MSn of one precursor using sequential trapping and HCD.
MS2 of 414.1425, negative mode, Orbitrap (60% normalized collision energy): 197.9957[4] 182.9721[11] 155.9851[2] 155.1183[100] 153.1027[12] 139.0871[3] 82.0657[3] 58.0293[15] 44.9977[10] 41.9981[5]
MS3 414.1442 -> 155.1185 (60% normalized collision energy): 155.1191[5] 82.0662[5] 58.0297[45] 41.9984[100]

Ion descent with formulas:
C18H25ClN3O6- -(C10H10ClNO5)-> C8H15N2O-
Question: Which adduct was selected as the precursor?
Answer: [M+HCOO]-
Question: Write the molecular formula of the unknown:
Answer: C17H24ClN3O4
Question: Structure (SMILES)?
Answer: COc1cc(NC(=O)N2CCCC(CNC(C)=O)C2)c(OC)cc1Cl
